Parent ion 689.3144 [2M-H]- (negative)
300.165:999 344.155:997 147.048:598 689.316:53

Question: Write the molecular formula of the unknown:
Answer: C16H27NO5S
Question: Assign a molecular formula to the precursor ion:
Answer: C32H53N2O10S2-
Question: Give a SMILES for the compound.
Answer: CC(C)(C(=O)O)C(=O)N1CCC(S(=O)(=O)C2CCCCC2)CC1
Question: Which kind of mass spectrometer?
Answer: Bruker timsTOF Pro 2
Question: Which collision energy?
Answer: 20/40/60 eV combined
Question: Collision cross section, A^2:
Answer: 247.3
